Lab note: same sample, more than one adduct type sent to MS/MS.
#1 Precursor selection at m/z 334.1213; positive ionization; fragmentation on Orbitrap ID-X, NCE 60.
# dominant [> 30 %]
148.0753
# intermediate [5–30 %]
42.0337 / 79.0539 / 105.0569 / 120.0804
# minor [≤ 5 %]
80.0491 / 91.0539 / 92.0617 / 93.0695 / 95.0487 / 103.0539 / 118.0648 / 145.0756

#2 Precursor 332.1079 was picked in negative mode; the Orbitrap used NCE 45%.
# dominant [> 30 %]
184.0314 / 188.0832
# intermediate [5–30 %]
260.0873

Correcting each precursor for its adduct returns 333.1140 from 334.1213 as [M+H]+, 333.1152 from 332.1079 as [M-H]-.
Write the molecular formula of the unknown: C16H19N3O3S
Determine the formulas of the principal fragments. from the [M-H]- precursor, 260.0873 C13H14N3OS-; 184.0314 C7H8N2O2S-
Any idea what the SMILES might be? CCOC(=O)c1sc(NC(=O)c2ccc(N(C)C)cc2)nc1C
